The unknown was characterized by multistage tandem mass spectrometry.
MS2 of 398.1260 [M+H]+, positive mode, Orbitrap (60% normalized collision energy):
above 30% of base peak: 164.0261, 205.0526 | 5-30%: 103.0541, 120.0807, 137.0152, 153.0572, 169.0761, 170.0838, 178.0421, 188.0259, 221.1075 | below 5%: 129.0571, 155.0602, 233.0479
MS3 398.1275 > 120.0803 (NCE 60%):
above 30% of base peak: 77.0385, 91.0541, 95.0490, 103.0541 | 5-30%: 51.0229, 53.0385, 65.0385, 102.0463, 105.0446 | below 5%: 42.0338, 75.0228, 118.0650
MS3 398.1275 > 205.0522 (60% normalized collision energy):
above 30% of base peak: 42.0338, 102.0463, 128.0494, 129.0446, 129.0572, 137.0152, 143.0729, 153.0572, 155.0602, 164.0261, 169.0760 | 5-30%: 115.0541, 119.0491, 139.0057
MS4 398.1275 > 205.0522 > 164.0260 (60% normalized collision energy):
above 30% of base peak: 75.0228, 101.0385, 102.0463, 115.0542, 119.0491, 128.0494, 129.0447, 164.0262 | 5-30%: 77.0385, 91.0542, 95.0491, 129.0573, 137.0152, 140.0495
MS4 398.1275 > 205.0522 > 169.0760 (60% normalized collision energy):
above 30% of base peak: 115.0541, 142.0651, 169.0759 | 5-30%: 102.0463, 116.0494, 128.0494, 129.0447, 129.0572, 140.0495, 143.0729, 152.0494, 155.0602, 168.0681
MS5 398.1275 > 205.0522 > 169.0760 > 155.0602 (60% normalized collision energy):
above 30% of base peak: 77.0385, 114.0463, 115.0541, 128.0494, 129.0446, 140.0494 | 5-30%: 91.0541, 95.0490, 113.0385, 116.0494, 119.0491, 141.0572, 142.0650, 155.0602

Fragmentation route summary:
C21H21ClN3O3+ -(C13H11ClN2O3)-> C8H10N+
C21H21ClN3O3+ -(C10H11NO3)-> C11H10ClN2+ -(C2H3N)-> C9H7ClN+
C21H21ClN3O3+ -(C10H11NO3)-> C11H10ClN2+ -(ClH)-> C11H9N2+ -(CH2)-> C10H7N2+
Which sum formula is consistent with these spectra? C21H20ClN3O3
Elucidated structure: Cc1[nH]nc(-c2ccc(Cl)cc2)c1CC(=O)NC(Cc1ccccc1)C(=O)O
